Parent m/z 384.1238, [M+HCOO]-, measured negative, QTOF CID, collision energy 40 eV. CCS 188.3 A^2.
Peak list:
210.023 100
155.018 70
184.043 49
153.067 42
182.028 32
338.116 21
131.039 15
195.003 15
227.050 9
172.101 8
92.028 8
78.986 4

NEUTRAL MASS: 339.1253
PRECURSOR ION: C16H22N3O6S-
FRAGMENTS: 338.116 C15H20N3O4S-, 227.050 C9H11N2O3S-, 210.023 C9H8NO3S-, 184.043 C8H10NO2S-, 182.028 C8H8NO2S-, 155.018 C7H7O2S-, 153.067 C7H9N2O2-, 131.039 C8H5NO-
NEUTRAL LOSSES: CH2O2 (formic acid from the adduct) to 338.116
FORMULA: C15H21N3O4S
SMILES: CN1CCCC(NC(=O)NCc2cccc(S(C)(=O)=O)c2)C1=O
